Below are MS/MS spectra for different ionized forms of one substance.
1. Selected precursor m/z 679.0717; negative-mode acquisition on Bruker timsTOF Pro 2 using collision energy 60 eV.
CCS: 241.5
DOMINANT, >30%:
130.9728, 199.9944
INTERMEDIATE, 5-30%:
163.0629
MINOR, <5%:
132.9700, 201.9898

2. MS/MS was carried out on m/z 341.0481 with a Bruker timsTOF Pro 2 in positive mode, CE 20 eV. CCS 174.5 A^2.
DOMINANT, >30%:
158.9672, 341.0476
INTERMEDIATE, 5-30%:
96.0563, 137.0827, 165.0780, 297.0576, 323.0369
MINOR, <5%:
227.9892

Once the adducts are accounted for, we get 340.0395 from 679.0717 as [2M-H]-, 340.0408 from 341.0481 as [M+H]+.
1. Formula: C13H13ClN4O3S
2. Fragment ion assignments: from the [2M-H]- precursor, 199.9944 C8H7ClNOS-, 163.0629 C7H7N4O-, 130.9728 C5H4ClS-
3. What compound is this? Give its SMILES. Cc1csc(C(=O)N2Cc3nnc(C)n3CC2C(=O)O)c1Cl
